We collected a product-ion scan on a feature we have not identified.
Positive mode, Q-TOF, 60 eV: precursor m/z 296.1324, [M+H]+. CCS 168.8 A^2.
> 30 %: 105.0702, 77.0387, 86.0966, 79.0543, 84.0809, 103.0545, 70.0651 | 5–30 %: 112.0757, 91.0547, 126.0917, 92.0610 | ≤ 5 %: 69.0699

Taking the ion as [M+H]+, the neutral mass is 296.1324 - 1.0073 = 295.1251 Da.
Taking C15H21NO3S from the 21 candidates at 10 ppm (+3.1 ppm error, RDBE 6).
Top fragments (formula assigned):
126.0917 C7H12NO+, loss of C8H10O2S
112.0757 C6H10NO+, loss of C9H12O2S
105.0702 C8H9+, loss of C7H13NO3S
103.0545 C8H7+, loss of C7H15NO3S
91.0547 C7H7+, loss of C8H15NO3S
86.0966 C5H12N+, loss of C10H10O3S
84.0809 C5H10N+, loss of C10H12O3S; tetrahydropyridinium (piperidine type)
77.0387 C6H5+, loss of C9H17NO3S; phenyl
70.0651 C4H8N+, loss of C11H14O3S
Fragmentation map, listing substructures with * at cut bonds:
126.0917 *CC(=O)N1CCCCC1
112.0757 *C(=O)N1CCCCC1
105.0702 *c1ccc(C)c(C)c1
103.0545 *c1ccc(C)c(C)c1
Result: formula C15H21NO3S, SMILES O=C(CS(=O)(=O)c1ccc(C)c(C)c1)N1CCCCC1
